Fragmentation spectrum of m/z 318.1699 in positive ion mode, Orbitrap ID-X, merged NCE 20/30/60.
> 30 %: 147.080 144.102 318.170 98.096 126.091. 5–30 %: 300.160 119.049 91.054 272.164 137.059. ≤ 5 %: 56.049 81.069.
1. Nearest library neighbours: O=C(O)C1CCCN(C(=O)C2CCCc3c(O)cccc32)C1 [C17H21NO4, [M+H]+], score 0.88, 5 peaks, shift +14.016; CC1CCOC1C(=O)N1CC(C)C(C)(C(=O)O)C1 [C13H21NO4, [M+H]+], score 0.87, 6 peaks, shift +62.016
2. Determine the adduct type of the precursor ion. [M+H]+
3. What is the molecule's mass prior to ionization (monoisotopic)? 317.1627
4. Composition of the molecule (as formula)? C18H23NO4
5. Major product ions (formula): 147.080 C10H11O+; 144.102 C7H14NO2+; 98.096 C6H12N+
6. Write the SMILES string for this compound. CC1CC(C(=O)O)CN(C(=O)Cc2ccc3c(c2)CCCO3)C1
